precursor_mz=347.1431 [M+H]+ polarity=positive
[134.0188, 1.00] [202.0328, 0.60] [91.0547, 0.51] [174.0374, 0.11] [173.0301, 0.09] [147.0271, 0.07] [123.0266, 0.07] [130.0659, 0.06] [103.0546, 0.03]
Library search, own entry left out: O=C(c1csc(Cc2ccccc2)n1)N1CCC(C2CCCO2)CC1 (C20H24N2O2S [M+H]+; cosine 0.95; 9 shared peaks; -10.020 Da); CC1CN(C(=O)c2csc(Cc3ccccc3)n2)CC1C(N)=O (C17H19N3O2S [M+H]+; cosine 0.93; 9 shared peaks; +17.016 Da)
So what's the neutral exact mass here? 346.1351
Formula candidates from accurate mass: C18H22N2O3S (+2.1 ppm), C10H26N4O5S2 (+3.9 ppm), C15H23F5OS (-9.1 ppm); 79 CHNOPSFCl formulas within 10 ppm
What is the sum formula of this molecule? C18H22N2O3S
Which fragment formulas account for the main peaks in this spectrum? 202.0328 C11H8NOS+; 174.0374 C10H8NS+; 173.0301 C10H7NS+; 91.0547 C7H7+
Product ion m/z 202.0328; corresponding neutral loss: C7H15NO2
Which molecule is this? 2-{[1-(2-benzyl-1,3-thiazole-4-carbonyl)piperidin-4-yl]oxy}ethan-1-ol
Proposed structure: O=C(c1csc(Cc2ccccc2)n1)N1CCC(OCCO)CC1
Instrument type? Bruker timsTOF Pro 2
Which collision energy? 60 eV
CCS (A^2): 177.0
